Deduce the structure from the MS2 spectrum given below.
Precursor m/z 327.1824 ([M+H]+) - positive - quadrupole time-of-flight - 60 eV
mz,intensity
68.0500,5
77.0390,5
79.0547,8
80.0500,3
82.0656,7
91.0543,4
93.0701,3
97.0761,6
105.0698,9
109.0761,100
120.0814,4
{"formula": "C18H22N4O2", "smiles": "Cc1cccc(C2C(=O)NCCN2C(=O)Cn2nc(C)cc2C)c1"}
